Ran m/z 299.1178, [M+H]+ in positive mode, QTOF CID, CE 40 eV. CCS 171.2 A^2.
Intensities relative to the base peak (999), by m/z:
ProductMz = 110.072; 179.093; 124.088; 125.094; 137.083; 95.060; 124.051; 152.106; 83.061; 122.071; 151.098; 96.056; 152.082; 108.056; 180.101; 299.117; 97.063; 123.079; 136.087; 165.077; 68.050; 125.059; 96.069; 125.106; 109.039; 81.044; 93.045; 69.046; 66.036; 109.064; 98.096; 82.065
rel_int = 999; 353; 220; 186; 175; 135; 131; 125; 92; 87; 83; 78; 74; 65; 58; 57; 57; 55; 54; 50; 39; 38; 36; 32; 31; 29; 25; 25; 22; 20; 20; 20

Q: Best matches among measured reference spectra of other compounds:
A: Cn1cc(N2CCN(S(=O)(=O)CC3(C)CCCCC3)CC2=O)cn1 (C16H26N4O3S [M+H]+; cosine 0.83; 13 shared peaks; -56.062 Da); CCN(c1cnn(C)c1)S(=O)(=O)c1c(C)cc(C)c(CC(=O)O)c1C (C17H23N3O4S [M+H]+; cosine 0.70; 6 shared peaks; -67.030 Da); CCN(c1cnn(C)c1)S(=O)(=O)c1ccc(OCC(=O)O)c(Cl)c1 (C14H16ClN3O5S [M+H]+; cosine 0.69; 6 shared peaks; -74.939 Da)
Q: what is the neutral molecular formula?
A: C12H18N4O3S
Q: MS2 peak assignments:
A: 179.093 C8H11N4O+; 137.083 C6H9N4+; 124.088 C6H10N3+; 124.051 C5H6N3O+; 122.071 C6H8N3+; 110.072 C5H8N3+; 95.060 C5H7N2+; 83.061 C4H7N2+
Q: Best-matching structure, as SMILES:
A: Cn1cc(N2CCN(S(=O)(=O)C3(C)CC3)CC2=O)cn1
